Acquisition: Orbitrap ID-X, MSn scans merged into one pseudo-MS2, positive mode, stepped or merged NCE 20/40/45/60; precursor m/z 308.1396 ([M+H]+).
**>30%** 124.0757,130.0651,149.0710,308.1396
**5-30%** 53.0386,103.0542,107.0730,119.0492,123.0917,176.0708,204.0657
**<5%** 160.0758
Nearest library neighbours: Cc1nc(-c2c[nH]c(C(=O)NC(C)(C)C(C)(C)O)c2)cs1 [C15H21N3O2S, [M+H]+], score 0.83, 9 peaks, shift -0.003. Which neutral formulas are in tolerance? C18H17N3O2 (+0.8 ppm), C10H18F5N3O2 (+1.3 ppm), C8H15F2N9O2 (+2.1 ppm), C13H20F3N3S (-2.2 ppm), C13H18ClN7 (+3.6 ppm); 16 CHNOPSFCl formulas within 5 ppm. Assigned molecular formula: C18H17N3O2. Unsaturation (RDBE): 12. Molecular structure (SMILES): o1cnc(C(=O)Nc2cc(C)nc(C)c2)c1-c1ccc(C)cc1.
